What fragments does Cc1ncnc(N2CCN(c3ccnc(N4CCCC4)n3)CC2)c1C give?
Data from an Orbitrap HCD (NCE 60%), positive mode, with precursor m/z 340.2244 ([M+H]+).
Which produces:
peak_list = {44.0496: (39, "C2H6N+"), 66.0338: (26, "C4H4N+"), 84.0807: 22, 122.0713: (37, "C6H8N3+"), 123.0917: 37, 134.0714: (22, "C7H8N3+"), 148.0870: (62, "C8H10N3+"), 149.0823: (58, "C7H9N4+"), 150.1026: (999, "C8H12N3+"), 164.1185: (24, "C9H14N3+"), 176.1184: (384, "C10H14N3+"), 189.1137: (40, "C10H13N4+"), 191.1293: (382, "C10H15N4+"), 217.1451: (135, "C12H17N4+"), 340.2243: (48, "C18H26N7+")}
